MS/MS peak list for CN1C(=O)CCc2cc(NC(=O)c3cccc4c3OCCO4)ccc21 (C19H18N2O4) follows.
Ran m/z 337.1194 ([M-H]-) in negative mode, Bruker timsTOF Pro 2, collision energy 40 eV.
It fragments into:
92.0252 19
135.0444 100
158.0450 5
201.0674 11
